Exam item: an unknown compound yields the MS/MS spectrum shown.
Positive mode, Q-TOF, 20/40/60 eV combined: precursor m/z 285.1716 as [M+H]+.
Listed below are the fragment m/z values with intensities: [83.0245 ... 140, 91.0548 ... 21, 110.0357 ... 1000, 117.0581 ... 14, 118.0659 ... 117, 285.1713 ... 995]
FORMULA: C16H20N4O
SMILES: Cn1ncc(C(=O)N2CC(C(C)(C)C)c3ccccc32)n1
NAME: 3-tert-butyl-1-(2-methyl-2H-1,2,3-triazole-4-carbonyl)-2,3-dihydro-1H-indole
